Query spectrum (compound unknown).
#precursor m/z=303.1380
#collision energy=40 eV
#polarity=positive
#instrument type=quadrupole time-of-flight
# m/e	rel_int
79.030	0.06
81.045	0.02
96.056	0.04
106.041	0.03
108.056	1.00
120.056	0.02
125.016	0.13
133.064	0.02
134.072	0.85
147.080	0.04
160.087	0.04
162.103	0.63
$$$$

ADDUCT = [M+H]+
FORMULA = C16H19ClN4
NAME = N-[(2-chlorophenyl)methyl]-1-(pyrimidin-2-yl)piperidin-4-amine
SMILES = Clc1ccccc1CNC1CCN(c2ncccn2)CC1
